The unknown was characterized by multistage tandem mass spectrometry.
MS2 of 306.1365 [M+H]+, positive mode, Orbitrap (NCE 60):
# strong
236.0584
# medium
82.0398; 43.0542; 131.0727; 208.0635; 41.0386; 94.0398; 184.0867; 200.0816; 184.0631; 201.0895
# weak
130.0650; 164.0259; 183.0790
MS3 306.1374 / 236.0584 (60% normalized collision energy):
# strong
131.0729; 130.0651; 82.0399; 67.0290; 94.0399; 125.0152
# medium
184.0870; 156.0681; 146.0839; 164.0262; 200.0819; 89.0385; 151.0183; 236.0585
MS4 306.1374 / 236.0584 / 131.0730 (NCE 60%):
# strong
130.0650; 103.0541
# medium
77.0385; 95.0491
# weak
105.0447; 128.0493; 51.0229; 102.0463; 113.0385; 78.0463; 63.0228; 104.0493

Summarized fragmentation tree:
C16H21ClN3O+, minus C5H10 gives C11H11ClN3O+
Formula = C16H20ClN3O
Smiles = Cc1c(Cl)cccc1-n1ccnc(NCCC(C)C)c1=O
